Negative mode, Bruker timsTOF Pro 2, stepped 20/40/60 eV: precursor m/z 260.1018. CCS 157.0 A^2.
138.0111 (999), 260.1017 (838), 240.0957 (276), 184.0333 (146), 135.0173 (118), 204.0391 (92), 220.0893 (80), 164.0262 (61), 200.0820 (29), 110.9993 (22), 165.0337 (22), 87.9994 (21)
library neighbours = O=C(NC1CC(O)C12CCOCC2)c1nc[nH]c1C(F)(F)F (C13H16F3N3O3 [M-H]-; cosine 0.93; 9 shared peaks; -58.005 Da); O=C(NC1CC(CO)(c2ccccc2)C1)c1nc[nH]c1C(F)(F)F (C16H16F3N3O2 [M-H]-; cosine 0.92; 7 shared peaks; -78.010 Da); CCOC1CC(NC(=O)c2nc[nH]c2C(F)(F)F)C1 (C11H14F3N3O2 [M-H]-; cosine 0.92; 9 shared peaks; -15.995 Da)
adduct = [M-H]-
formula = C11H14F3N3O
precursor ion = C11H13F3N3O-
fragments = 240.0957 C11H12F2N3O-; 204.0391 C7H5F3N3O-; 184.0333 C7H4F2N3O-; 138.0111 C5HFN3O-; 135.0173 C4H2F3N2-
neutral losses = FH (hydrogen fluoride) to 240.0957
smiles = CC1(C)CCC1NC(=O)c1nc[nH]c1C(F)(F)F
